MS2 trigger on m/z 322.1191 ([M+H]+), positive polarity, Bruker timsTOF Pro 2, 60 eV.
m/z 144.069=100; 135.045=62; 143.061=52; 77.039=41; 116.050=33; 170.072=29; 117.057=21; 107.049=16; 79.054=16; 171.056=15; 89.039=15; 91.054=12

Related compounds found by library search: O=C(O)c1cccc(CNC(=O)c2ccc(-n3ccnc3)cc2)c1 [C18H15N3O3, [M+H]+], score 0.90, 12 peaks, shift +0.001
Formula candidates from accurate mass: C11H15N9OS (-0.6 ppm), C18H15N3O3 (+1.5 ppm), C16H12FN7 (-6.2 ppm); 53 CHNOPSFCl formulas within 10 ppm
From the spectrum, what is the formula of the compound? C18H15N3O3
Which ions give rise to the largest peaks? 144.069 C9H8N2+, 143.061 C9H7N2+, 135.045 C8H7O2+, 116.050 C8H6N+, 77.039 C6H5+
Marker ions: 91.054 = benzyl/tropylium; 77.039 = phenyl
Name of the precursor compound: 3-({[3-(1H-imidazol-1-yl)phenyl]formamido}methyl)benzoic acid
Structure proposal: O=C(O)c1cccc(CNC(=O)c2cccc(-n3ccnc3)c2)c1
